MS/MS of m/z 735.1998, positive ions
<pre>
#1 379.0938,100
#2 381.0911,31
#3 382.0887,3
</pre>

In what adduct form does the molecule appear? [2M+Na]+
Monoisotopic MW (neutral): 356.1040
Which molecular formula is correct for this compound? C18H17ClN4O2
What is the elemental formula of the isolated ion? C36H34Cl2N8NaO4+
Instrument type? Bruker timsTOF Pro 2
Collision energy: 40 eV
CCS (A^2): 277.9
